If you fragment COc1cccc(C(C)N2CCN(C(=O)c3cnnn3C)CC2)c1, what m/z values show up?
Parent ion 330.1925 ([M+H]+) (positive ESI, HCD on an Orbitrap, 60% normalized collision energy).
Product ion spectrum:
strong (>30%): 79.054 [C6H7+] 103.054 [C8H7+] 105.070 [C8H9+] 135.080 [C9H11O+]
medium (5-30%): 70.065 [C4H8N+] 95.049 [C6H7O+] 113.071 [C5H9N2O+] 120.057 [C8H8O+] 196.119 [C8H14N5O+]
weak (<5%): 56.049 [C3H6N+] 71.060 85.076 [C4H9N2+]
